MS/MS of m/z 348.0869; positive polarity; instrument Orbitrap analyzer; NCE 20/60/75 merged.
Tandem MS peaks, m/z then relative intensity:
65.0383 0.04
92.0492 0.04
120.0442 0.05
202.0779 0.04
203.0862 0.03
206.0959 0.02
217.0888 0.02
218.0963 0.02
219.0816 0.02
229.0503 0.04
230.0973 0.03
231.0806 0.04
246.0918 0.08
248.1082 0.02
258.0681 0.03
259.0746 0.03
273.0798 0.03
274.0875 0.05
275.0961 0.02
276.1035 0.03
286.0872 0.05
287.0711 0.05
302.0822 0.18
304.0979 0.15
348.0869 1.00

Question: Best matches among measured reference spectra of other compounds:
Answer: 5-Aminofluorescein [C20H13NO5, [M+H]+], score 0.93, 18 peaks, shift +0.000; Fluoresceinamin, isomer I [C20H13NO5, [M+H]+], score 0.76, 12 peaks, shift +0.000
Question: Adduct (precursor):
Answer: [M+H]+
Question: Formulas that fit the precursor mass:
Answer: C20H13NO5 (+0.7 ppm), C13H13N7O3S (-1.3 ppm), C21H17NS2 (-1.8 ppm), C9H16ClF2N5O5 (-3.4 ppm), C12H18Cl2F3N3O (+5.0 ppm); 45 CHNOPSFCl formulas within 5 ppm
Question: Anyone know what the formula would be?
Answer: C20H13NO5
Question: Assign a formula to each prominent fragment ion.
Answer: 304.0979 C19H14NO3+; 302.0822 C19H12NO3+; 287.0711 C19H11O3+; 286.0872 C19H12NO2+; 274.0875 C18H12NO2+; 229.0503 C13H9O4+; 120.0442 C7H6NO+; 92.0492 C6H6N+
Question: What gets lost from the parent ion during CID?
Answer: CO2 (carbon dioxide) to 304.0979; CH2O2 (formic acid (or H2O + CO)) to 302.0822
Question: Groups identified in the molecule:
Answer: lactone; phenol; aniline nitrogen; benzene ring
Question: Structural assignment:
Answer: Nc1ccc2c(c1)C1(OC2=O)c2ccc(O)cc2Oc2cc(O)ccc21
Question: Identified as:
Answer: 6-Aminofluorescein
